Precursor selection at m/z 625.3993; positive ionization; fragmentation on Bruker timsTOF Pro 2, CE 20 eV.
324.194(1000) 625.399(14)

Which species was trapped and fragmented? [2M+Na]+. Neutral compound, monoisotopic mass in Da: 301.2042. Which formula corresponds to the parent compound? C19H27NO2. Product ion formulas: 324.194 C19H27NNaO2+.
